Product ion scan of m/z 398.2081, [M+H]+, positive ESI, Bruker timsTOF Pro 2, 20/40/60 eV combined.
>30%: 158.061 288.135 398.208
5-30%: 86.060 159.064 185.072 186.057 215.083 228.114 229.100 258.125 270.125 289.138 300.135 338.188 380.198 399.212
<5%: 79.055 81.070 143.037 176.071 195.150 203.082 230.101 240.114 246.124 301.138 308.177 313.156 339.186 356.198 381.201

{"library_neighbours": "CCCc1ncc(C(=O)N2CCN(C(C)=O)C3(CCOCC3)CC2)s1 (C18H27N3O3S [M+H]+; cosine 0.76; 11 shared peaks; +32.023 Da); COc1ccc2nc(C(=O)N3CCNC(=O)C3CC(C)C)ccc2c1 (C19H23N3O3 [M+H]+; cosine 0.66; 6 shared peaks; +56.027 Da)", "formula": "C22H27N3O4", "precursor_ion": "C22H28N3O4+", "neutral_losses": "H2O (water) to 380.198", "smiles": "COc1ccc2nc(C(=O)N3CCN(C(C)=O)C4(CCOCC4)CC3)ccc2c1"}
